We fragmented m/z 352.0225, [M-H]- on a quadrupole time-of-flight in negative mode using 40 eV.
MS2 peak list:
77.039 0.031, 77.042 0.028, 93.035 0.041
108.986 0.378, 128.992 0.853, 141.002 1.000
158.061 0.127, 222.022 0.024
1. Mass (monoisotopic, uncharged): 353.0289
2. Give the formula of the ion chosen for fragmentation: C16H12ClFNO3S-
3. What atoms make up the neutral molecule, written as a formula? C16H13ClFNO3S
4. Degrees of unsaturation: 10
5. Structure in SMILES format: c1cccc2c1C(NC(=O)c1ccc(Cl)cc1F)CCS2(=O)=O
